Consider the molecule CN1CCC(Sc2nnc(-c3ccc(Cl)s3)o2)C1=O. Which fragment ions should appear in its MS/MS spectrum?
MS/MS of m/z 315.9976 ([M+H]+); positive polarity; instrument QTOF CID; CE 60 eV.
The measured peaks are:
"73.0107","128" C3H5S+; "98.0602","999" C5H8NO+; "102.0373","54" C4H8NS+; "107.9905","51"; "130.0326","143" C5H8NOS+; "142.9597","624"
Ion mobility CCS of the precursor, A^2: 166.0
